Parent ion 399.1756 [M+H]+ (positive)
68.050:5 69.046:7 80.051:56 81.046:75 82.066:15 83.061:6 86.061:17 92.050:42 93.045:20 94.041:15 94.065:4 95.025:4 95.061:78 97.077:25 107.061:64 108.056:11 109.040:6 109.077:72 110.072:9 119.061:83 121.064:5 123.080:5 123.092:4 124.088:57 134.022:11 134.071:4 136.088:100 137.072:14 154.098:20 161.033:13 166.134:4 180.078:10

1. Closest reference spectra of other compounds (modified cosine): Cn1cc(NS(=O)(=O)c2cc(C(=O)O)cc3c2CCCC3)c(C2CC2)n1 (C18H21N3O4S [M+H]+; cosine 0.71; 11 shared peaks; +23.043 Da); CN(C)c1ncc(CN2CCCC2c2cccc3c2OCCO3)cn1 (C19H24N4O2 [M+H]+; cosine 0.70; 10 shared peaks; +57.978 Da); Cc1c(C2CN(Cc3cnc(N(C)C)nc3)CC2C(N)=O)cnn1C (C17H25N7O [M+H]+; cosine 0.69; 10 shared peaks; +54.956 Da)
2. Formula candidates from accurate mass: C17H21F3N6O2 (+1.3 ppm), C14H25ClF6N4 (+2.8 ppm), C15H23FN8O2S (+8.7 ppm); 115 CHNOPSFCl formulas within 10 ppm
3. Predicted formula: C17H21F3N6O2
4. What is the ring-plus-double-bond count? 9
5. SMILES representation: CC(C)n1cc(C2OCCC2NC(=O)NCc2cnc(C(F)(F)F)nc2)cn1
6. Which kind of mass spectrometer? Bruker timsTOF Pro 2
7. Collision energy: 60 eV
8. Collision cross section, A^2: 181.1
